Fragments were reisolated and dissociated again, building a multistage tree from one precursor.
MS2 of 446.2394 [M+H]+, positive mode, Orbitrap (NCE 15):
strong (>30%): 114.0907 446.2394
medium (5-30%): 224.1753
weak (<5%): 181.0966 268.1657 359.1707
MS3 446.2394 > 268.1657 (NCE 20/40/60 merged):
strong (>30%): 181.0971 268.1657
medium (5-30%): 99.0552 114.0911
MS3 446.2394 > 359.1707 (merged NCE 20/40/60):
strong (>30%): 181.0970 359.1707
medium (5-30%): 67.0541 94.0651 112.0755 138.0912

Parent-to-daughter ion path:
C22H32N5O5+ -(C4H9NO)-> C18H23N4O4+
1. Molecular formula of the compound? C22H31N5O5
2. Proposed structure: COc1ccc(-c2noc(N3CCC(C(=O)NCCN4CCOCC4)CC3)n2)cc1OC
3. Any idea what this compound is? 1-[3-(3,4-DIMETHOXYPHENYL)-1,2,4-OXADIAZOL-5-YL]-N-[2-(MORPHOLIN-4-YL)ETHYL]PIPERIDINE-4-CARBOXAMIDE
